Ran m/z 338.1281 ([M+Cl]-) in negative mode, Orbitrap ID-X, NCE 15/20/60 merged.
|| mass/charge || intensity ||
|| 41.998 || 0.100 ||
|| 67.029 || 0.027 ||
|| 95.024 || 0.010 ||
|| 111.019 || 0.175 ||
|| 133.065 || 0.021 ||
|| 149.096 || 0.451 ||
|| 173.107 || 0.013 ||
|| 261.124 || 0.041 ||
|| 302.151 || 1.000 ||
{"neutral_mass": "303.1583", "formula": "C16H21N3O3", "fragments": "302.151 C16H20N3O3-, 111.019 C4H3N2O2-, 41.998 CNO-", "name": "2-(4-tert-butylphenoxy)-N-(4-methyl-1,2,5-oxadiazol-3-yl)propanamide", "smiles": "Cc1nonc1NC(=O)C(C)Oc1ccc(C(C)(C)C)cc1"}
